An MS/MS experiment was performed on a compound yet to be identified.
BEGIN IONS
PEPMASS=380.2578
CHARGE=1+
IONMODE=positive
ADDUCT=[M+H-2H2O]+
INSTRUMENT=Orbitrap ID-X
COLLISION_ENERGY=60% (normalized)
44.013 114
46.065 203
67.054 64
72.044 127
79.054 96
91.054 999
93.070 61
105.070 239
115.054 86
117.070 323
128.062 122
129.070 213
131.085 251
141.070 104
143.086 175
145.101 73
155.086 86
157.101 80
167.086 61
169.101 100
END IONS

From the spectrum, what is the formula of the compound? C25H37NO4
Best-matching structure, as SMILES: CCNC(=O)CCCC=CCC1C(O)CC(O)C1C=CC(O)CCc1ccccc1
Known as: Bimatoprost
